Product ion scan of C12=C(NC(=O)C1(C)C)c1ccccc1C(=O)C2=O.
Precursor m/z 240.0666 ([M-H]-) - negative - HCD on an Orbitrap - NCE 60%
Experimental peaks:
abundant at m/z 224.0346 [C13H6NO3-].
less abundant at m/z 196.0397 [C12H6NO2-], 225.0425 [C13H7NO3-].
low abundance at m/z 41.9981 [CNO-], 238.0503.
